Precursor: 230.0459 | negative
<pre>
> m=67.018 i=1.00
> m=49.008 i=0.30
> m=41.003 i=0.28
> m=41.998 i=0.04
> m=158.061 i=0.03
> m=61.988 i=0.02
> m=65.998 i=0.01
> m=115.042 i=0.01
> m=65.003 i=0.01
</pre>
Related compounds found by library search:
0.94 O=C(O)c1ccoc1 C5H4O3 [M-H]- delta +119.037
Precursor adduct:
[M-H]-
Calculate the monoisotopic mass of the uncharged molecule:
231.0532
Formula:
C12H9NO4
Product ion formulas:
67.018 C4H3O-, 49.008 C4H-, 41.998 CNO-
Anything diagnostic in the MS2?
41.998 = cyanate
Compound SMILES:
O=C(Nc1ccccc1C(=O)O)c1ccco1
Putative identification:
2-(furan-2-amido)benzoic acid
Instrument:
Orbitrap ID-X
Which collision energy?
NCE 60%
